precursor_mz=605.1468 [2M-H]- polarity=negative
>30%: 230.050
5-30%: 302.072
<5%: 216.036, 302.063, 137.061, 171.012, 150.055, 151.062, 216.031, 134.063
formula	C12H17NO6S
fragments	230.050 C9H12NO4S-
smiles	COc1cccc(OC)c1S(=O)(=O)N(C)CCC(=O)O
instrument	Bruker timsTOF Pro 2
collision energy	40 eV
ccs	224.9
